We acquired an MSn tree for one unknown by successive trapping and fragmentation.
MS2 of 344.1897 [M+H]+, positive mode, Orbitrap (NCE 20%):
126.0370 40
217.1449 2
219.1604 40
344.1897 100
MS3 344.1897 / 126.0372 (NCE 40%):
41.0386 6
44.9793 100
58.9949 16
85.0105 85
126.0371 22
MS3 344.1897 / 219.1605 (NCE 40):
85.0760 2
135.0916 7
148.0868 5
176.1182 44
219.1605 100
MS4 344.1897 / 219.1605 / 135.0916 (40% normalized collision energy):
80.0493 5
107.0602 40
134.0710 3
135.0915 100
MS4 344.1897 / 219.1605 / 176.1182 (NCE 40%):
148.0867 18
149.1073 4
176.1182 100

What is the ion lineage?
C18H26N5S+, minus C12H18N4 gives C6H8NS+
C18H26N5S+, minus C6H7NS gives C12H19N4+, minus C4H8N2 gives C8H11N2+
C18H26N5S+, minus C6H7NS gives C12H19N4+, minus C2H5N gives C10H14N3+
{"formula": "C18H25N5S", "smiles": "Cc1nc(C)c(CN2CCN(c3ncnc4c3CCCC4)CC2)s1"}
